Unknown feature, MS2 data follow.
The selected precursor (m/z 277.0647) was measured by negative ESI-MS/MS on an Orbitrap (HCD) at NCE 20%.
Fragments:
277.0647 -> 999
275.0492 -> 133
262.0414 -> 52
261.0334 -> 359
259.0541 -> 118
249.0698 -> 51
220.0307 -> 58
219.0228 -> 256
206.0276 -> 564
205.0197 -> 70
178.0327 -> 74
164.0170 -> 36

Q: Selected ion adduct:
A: [M-H]-
Q: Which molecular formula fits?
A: C13H14N2O3S
Q: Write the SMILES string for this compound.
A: O=C1CSc2ccc(C(=O)N3CC(C)(O)C3)cc2N1
